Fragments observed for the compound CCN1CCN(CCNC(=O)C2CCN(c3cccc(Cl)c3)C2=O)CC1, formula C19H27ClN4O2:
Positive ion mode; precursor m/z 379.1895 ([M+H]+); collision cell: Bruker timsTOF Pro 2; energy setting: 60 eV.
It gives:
mass  RelativeIntensity
221.049  100.0
222.042  16.4
84.081  12.9
194.039  12.3
265.074  11.3
141.139  11.0
112.076  7.3
166.042  6.8
193.053  6.7
115.123  5.7
131.074  4.4
112.100  4.4
138.011  4.2
186.078  3.9
130.066  3.7
185.072  3.4
CCS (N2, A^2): 185.2
